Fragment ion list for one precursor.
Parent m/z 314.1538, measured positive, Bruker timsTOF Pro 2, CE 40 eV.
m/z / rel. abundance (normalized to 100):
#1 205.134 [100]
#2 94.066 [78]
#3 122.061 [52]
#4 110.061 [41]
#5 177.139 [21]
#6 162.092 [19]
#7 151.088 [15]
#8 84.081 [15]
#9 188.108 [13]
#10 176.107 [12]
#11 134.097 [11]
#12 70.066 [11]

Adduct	[M+H]+
Formula	C14H23N3O3S
Smiles	CCS(=O)(=O)NC1CCCN(Cc2ccn(C)c(=O)c2)C1
